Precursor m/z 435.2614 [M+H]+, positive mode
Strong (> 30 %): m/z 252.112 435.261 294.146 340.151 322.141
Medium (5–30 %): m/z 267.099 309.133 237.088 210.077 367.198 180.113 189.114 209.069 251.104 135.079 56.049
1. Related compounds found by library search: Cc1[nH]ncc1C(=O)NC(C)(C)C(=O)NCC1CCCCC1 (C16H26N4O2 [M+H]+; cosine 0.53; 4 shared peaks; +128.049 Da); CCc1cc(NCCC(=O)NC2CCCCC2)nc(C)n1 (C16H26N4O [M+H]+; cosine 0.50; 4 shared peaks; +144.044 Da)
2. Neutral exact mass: 434.2543
3. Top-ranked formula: C23H30N8O
4. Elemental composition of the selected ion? C23H31N8O+
5. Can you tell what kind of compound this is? Organoheterocyclic compounds > Diazinanes > Piperazines
6. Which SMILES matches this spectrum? c1c(C(=O)N(C)C)n(C2CCCC2)c2nc(Nc3ccc(N4CCNCC4)cn3)ncc12
7. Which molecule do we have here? Ribociclib
8. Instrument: Orbitrap ID-X, MSn scans merged into one pseudo-MS2
9. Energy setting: merged NCE 20/40/45/60
